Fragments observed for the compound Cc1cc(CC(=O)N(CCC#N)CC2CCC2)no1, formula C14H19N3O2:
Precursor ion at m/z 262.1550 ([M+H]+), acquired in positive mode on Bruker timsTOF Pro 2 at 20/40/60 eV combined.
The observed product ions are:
96.045 999 C5H6NO+
98.097 55 C6H12N+
123.056 104 C6H7N2O+
124.040 616 C6H6NO2+
139.124 440 C8H15N2+
176.082 51 C9H10N3O+
194.093 227 C9H12N3O2+
262.155 239 C14H20N3O2+
CCS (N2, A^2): 161.4
